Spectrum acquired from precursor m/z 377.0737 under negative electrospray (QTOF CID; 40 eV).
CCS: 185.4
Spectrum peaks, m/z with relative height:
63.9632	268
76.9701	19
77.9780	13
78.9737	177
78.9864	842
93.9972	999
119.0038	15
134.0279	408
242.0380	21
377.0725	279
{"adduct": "[M-H]-", "formula": "C18H19ClN2O3S", "smiles": "CS(=O)(=O)NC1CCN(C(=O)c2cc(-c3ccccc3)ccc2Cl)C1"}
